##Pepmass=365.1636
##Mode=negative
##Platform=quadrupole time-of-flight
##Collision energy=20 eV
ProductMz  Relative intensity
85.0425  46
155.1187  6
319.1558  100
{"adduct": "[M+HCOO]-", "formula": "C16H21FN4O2", "neutral_losses": "CH2O2 (formic acid from the adduct) to 319.1558", "rdbe": "8", "smiles": "c1cc(-c2noc(C(C)NC(=O)NC(C)C(C)C)n2)ccc1F"}
